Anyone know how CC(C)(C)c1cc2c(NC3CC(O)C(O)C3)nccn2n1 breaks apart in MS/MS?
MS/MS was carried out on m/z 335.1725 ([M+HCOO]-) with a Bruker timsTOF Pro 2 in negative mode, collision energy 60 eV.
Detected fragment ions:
>30%	189.1149
5-30%	132.0448, 188.1156, 215.1308, 227.1295
<5%	92.0246, 105.0341, 132.0398, 170.0600, 173.0836, 253.1466
CCS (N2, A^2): 184.5
